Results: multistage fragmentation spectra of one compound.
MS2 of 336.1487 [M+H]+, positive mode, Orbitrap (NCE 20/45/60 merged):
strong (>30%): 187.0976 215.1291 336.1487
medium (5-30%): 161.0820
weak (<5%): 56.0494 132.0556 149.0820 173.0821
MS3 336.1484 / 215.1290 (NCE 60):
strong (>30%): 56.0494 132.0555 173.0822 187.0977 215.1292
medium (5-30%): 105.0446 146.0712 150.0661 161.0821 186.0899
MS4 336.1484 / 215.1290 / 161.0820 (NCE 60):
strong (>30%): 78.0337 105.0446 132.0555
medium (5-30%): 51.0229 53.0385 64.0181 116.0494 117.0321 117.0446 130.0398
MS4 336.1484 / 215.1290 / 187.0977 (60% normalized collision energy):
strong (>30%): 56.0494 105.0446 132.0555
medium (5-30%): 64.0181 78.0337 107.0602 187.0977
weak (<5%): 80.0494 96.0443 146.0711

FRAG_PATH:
C15H22N5O2S+, minus C3H7NO2S gives C12H15N4+, minus C4H6 gives C8H9N4+
C15H22N5O2S+, minus C3H7NO2S gives C12H15N4+, minus C2H4 gives C10H11N4+
formula	C15H21N5O2S
smiles	Cn1ccc2c(N3CCCC(NS(=O)(=O)C4CC4)C3)ncnc21
